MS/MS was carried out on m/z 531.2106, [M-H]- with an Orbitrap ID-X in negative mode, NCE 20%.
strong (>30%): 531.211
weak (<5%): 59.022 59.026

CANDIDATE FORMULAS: C29H27F3N6O (-3.7 ppm), C21H29ClF4N10 (-4.2 ppm), C23H38Cl2N6O2S (+4.7 ppm); 206 CHNOPSFCl formulas within 5 ppm
FORMULA: C29H27F3N6O
SMILES: Cc1ccc(C(=O)Nc2ccc(CN3CCN(C)CC3)c(C(F)(F)F)c2)cc1C#Cc1cnc2[nH]ncc2c1
